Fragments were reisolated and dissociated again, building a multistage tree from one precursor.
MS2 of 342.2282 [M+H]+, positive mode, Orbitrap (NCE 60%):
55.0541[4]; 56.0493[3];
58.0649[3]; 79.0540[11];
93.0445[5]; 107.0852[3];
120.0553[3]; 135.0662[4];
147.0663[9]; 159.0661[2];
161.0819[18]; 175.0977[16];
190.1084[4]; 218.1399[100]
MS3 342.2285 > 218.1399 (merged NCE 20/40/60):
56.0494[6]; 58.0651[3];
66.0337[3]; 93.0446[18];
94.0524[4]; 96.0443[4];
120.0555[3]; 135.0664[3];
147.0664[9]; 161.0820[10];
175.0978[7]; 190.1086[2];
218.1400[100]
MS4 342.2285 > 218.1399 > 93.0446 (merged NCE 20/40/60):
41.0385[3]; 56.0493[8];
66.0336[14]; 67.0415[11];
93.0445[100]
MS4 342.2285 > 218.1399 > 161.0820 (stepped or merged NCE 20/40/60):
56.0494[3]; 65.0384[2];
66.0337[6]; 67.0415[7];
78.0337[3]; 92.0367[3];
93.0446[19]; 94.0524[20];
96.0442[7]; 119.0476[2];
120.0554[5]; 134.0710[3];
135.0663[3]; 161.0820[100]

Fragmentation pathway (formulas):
C19H28N5O+ -(C8H12O)-> C11H16N5+ -(C3H7N)-> C8H9N4+
Formula	C19H27N5O
Smiles	O=C(CCC1CCCC1)N1CCCN(c2nnc3ccccn23)CC1
Name	3-CYCLOPENTYL-1-(4-{[1,2,4]TRIAZOLO[4,3-A]PYRIDIN-3-YL}-1,4-DIAZEPAN-1-YL)PROPAN-1-ONE
